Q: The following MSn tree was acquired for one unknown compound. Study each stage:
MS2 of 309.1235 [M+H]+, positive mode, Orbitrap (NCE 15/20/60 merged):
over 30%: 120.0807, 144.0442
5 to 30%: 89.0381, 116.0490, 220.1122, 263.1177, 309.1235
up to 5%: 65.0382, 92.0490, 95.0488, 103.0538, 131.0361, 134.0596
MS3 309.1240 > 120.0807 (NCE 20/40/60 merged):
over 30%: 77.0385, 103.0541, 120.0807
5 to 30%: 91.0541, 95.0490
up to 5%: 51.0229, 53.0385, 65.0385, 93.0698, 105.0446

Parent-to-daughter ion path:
C18H17N2O3+ -(C10H7NO3)-> C8H10N+
Formula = C18H16N2O3
Smiles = O=C(NC(Cc1ccccc1)C(=O)O)c1cc2ccccc2[nH]1
